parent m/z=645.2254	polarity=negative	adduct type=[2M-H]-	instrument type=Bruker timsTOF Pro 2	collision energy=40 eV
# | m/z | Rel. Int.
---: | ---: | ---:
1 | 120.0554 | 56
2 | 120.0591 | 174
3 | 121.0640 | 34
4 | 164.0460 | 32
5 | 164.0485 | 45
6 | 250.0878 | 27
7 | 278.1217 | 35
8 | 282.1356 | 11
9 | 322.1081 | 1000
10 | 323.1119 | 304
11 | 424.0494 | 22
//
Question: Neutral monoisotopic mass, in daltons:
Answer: 323.1158
Question: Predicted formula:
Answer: C19H17NO4
Question: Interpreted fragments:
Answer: 322.1081 C19H16NO4-, 164.0460 C9H8O3-, 120.0591 C8H8O-
Question: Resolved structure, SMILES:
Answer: c1cc(CCC(=O)O)ccc1OCc1coc(-c2ccccc2)n1
